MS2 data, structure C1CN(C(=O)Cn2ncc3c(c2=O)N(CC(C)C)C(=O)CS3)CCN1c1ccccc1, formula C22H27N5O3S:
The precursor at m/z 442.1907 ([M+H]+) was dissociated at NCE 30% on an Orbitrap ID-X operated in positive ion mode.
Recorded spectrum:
"134.0962","3" [C9H12N+]
"135.1039","5" [C9H13N+]
"163.1225","12" [C10H15N2+]
"252.0798","29" [C11H14N3O2S+]
"270.0904","16"
"280.0749","100" [C12H14N3O3S+]
